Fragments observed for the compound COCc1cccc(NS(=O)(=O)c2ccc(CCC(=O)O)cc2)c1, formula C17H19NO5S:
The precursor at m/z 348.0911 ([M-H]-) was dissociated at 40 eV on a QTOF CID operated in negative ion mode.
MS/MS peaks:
103.055  11; 104.063  5; 119.049  7; 135.069  11; 136.077  54; 139.994  40; 141.001  5; 148.053  6; 167.017  100; 169.033  3
